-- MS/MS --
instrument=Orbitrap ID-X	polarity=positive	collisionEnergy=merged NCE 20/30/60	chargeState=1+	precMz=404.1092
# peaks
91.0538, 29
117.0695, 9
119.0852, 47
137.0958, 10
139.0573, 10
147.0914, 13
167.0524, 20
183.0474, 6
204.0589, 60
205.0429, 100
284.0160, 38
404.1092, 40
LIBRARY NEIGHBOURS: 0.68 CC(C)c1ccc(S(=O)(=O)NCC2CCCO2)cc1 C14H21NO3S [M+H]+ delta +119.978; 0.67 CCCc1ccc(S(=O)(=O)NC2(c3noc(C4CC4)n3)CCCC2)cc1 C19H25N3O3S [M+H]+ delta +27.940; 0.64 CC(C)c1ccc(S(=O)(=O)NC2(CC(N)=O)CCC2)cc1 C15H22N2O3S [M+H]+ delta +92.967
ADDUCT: [M+H]+
FORMULA: C19H21N3O3S2
FRAGMENTS: 284.0160 C10H10N3O3S2+, 205.0429 C10H9N2OS+, 204.0589 C10H10N3S+, 183.0474 C9H11O2S+, 167.0524 C9H11OS+, 139.0573 C8H11S+, 119.0852 C9H11+, 117.0695 C9H9+
SMILES: Cc1cc(C)c(S(=O)(=O)NCCn2nc(-c3cccs3)ccc2=O)cc1C
